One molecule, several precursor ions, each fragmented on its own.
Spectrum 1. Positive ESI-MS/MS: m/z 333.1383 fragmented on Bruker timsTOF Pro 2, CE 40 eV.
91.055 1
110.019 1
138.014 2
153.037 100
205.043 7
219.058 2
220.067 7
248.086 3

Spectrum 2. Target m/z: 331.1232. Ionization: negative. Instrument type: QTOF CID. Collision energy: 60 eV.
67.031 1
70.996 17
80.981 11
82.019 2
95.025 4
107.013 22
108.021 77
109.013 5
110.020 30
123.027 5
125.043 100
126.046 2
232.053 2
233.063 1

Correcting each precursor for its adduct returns 332.1310 from 333.1383 as [M+H]+, 332.1305 from 331.1232 as [M-H]-.
What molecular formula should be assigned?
C16H20N4O2S
Label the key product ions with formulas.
from the [M+H]+ precursor, 205.043 C10H9N2OS+; 153.037 C8H9OS+
Annotated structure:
CCc1sc(C(=O)Nc2cnn(CC(=O)NC3CC3)c2)cc1C
